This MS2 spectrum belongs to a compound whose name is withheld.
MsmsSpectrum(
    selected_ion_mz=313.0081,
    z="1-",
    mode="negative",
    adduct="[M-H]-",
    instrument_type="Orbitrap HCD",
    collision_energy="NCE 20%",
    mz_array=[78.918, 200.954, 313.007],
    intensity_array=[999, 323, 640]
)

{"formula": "C13H15BrO4", "groups": "carboxylic acid, methoxy, benzene ring, aryl bromide", "smiles": "COc1cc(C(=O)O)cc(Br)c1OC1CCCC1"}
